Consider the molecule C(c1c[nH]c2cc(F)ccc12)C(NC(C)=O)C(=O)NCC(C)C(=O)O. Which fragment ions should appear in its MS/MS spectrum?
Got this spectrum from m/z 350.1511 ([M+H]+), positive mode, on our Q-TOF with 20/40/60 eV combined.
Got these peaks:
> 30 %:
150.073 [C9H9FN+],177.083 [C10H10FN2+],219.094 [C12H12FN2O+],247.088 [C13H12FN2O2+]
5–30 %:
86.061 [C4H8NO+],104.071 [C4H10NO2+],133.046 [C9H6F+],135.049 [C8H6FN+],148.057 [C9H7FN+],160.057 [C10H7FN+],187.068 [C11H8FN2+],188.052 [C11H7FNO+],201.084 [C12H10FN2+],205.079 [C11H10FN2O+],229.079 [C13H10FN2O+]
≤ 5 %:
291.115 [C15H16FN2O3+]
